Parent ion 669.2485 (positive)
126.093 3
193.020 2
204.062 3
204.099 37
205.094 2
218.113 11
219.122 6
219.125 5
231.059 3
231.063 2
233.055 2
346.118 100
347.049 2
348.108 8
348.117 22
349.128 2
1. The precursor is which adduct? [2M+Na]+
2. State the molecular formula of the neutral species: C17H22ClNO3
3. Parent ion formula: C34H44Cl2N2NaO6+
4. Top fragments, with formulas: 204.099 C10H15NNaO2+
5. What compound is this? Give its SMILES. c1ccc(Cl)c(OC(CC)C(=O)N2CC3(CCOCC3)C2)c1
6. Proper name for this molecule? 2-(2-chlorophenoxy)-1-{7-oxa-2-azaspiro[3.5]nonan-2-yl}butan-1-one
7. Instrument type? Bruker timsTOF Pro 2
8. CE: 60 eV
9. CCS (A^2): 261.4
